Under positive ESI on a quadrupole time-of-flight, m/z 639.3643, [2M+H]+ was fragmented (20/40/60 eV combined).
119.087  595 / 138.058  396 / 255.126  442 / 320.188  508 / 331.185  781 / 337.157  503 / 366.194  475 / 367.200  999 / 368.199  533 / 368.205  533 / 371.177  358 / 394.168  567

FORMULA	C18H25NO4
FRAGMENTS	320.188 C18H26NO4+; 119.087 C9H11+
GROUPS	carboxylic acid; amide; benzene ring
SMILES	Cc1ccc(C)c(CC(=O)N(CCC(=O)O)C2CCOCC2)c1
